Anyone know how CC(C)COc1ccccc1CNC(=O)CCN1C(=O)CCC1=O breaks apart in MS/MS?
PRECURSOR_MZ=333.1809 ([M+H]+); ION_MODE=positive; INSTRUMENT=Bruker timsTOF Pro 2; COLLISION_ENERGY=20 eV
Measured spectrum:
163.1126,999 C11H15O+
107.0497,105 C7H7O+
121.0656,89 C8H9O+
154.0507,80 C7H8NO3+
333.1809,23 C18H25N2O4+
109.0660,22 C7H9O+
